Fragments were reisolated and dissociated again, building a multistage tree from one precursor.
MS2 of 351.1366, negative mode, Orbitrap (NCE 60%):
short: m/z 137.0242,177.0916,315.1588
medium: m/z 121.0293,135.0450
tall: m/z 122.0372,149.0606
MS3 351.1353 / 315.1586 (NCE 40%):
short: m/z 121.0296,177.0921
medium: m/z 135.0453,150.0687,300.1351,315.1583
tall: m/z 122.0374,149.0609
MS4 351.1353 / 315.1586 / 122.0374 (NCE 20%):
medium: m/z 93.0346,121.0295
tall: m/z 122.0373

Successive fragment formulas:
C19H24ClO4-, minus ClH gives C19H23O4-, minus C12H17O2 gives C7H6O2-
{"adduct": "[M+Cl]-", "formula": "C19H24O4", "smiles": "COc1cc(CC(C)C(C)Cc2ccc(O)c(O)c2)ccc1O", "name": "Heminordihydroguaiaretic acid"}
